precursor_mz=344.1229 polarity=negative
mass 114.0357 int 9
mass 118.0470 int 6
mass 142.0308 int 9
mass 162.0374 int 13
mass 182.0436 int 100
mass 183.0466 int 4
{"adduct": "[M-H]-", "formula": "C15H18F3N3O3", "fragments": "182.0436 C6H7F3NO2-; 162.0374 C6H6F2NO2-; 142.0308 C6H5FNO2-", "smiles": "Cc1cc(C)c(CNC(=O)N2CC(C(=O)O)C(C(F)(F)F)C2)cn1", "instrument": "Bruker timsTOF Pro 2", "collision_energy": "stepped 20/40/60 eV", "ccs": "175.1"}
